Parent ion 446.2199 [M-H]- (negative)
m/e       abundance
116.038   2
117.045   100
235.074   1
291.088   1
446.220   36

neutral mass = 447.2270
candidate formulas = C25H29N5O3 (+0.3 ppm), C22H33ClF3N3O (+1.7 ppm), C21H33F3N3O2P (+2.1 ppm), C16H37N3O9S (+4.8 ppm); 59 CHNOPSFCl formulas within 5 ppm
formula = C25H29N5O3
smiles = O=C(Nc1cccc(C(=O)N2CCCC(CN3CCOCC3)C2)c1)c1ccc2nc[nH]c2c1
instrument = Orbitrap ID-X
collision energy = merged NCE 20/60
